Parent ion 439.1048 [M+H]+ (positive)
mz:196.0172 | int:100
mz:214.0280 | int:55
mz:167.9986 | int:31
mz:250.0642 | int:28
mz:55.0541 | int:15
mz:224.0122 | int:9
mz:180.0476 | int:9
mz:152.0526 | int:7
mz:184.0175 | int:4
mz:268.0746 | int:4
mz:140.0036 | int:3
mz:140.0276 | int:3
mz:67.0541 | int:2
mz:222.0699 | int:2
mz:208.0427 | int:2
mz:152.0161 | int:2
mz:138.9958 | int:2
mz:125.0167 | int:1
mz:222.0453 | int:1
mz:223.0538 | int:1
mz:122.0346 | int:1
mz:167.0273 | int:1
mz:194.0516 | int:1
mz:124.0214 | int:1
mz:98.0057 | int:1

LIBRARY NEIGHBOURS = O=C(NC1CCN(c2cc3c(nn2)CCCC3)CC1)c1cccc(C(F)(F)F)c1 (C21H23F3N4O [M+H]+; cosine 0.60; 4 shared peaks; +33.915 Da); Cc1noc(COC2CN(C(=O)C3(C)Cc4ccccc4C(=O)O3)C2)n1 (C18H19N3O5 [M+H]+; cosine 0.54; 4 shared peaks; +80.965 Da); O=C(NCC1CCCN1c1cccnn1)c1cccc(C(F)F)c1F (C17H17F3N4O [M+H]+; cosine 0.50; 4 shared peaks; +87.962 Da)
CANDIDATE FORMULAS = C19H17F3N4O3S (+0.4 ppm), C12H26N2O11S2 (-0.6 ppm), C14H15FN10O4S (-1.7 ppm), C14H12F6N8O2 (-2.8 ppm); 154 CHNOPSFCl formulas within 5 ppm
FORMULA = C19H17F3N4O3S
PRECURSOR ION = C19H18F3N4O3S+
SMILES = O=C(Cn1ncc2c(c1=O)N(CC1CC1)C(=O)CS2)Nc1ccccc1C(F)(F)F
INSTRUMENT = Orbitrap ID-X
COLLISION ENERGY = NCE 60
